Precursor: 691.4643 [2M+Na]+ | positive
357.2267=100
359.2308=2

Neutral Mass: 334.2369
Formula: C18H30N4O2
Instrument: Bruker timsTOF Pro 2
Collision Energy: stepped 20/40/60 eV
Ccs: 266.3
